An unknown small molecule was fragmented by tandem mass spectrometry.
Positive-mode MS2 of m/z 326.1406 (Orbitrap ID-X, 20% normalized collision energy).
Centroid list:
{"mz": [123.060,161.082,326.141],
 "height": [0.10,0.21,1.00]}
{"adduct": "[M+H]+", "formula": "C17H16FN5O", "smiles": "c1cc(C(=O)NCCc2ccc(F)cc2)nn2c(C3CC3)nnc12"}
